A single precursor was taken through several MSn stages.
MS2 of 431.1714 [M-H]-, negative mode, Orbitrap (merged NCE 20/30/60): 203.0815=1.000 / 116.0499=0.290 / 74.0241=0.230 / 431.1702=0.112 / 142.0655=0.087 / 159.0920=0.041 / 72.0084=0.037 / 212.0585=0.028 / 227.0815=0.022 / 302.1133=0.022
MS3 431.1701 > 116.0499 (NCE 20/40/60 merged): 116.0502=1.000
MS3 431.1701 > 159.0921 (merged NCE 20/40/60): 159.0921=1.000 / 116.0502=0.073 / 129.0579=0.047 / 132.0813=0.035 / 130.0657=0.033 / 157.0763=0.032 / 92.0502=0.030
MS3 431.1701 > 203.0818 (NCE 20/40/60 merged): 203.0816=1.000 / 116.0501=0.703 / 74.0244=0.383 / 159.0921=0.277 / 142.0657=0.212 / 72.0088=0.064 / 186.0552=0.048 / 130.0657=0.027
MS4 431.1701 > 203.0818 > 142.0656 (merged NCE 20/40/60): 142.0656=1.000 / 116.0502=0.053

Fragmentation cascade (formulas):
C24H23N4O4- -(C16H17N3O4)-> C8H6N-
C24H23N4O4- -(C14H12N2O4)-> C10H11N2-
C24H23N4O4- -(C13H12N2O2)-> C11H11N2O2- -(CH3NO2)-> C10H8N-
FORMULA: C24H24N4O4
CLASS: Carboxylic acids and derivatives
SMILES: COc1ccc(-c2n[nH]c(C)c2CC(=O)NC(Cc2c[nH]c3ccccc23)C(=O)O)cc1
